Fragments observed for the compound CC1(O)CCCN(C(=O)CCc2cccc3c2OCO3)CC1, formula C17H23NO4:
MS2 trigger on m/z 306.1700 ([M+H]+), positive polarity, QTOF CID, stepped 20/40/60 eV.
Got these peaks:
{288.160, 100},{135.045, 50},{112.113, 40},{306.171, 15},{149.061, 12},{83.087, 6},{91.055, 5},{177.056, 4}
